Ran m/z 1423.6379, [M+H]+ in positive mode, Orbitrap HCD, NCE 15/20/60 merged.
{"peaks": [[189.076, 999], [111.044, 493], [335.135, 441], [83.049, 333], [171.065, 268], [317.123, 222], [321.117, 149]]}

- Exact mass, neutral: 1422.6303
- Precursor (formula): C66H103O33+
- Fragment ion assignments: 189.076 C8H13O5+, 171.065 C8H11O4+, 83.049 C5H7O+
- m/z 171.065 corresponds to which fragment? C8H11O4+
- If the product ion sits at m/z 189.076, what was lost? C58H90O28
- what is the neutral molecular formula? C66H102O33
- RDB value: 16
- What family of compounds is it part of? Terpene glycosides
- Structural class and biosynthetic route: Terpenoids / Triterpenoids / Oleanane triterpenoids
- What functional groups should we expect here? carboxylic acid, ester, aldehyde, alcohol, glycoside
- Predicted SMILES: CC(=O)OC1C(C)OC(OC(=O)C23CCC(C)(C)CC2C2=CCC4C5(C)CCC(OC6OC(C(=O)O)C(O)C(O)C6OC6OC(CO)C(O)C(O)C6O)C(C)(C=O)C5CCC4(C)C2(C)CC3O)C(OC2OC(C)C(OC3OCC(O)C(O)C3O)C(O)C2O)C1OC1OC(CO)C(O)C1O
- Reference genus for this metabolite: Gypsophila
